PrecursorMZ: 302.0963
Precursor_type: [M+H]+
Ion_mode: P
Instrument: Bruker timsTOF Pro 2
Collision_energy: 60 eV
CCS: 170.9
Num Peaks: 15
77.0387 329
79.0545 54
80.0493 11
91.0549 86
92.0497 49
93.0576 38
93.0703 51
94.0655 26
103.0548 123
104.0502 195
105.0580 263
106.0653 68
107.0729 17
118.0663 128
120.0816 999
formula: C15H15N3O2S
smiles: CN(CC1=Nc2ccccc2S(=O)(=O)N1)c1ccccc1
